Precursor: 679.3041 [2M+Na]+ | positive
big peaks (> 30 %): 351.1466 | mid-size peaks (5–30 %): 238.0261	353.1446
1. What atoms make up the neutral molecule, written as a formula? C14H24N4O3S
2. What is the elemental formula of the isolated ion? C28H48N8NaO6S2+
3. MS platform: Bruker timsTOF Pro 2
4. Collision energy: 40 eV
5. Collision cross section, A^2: 255.3
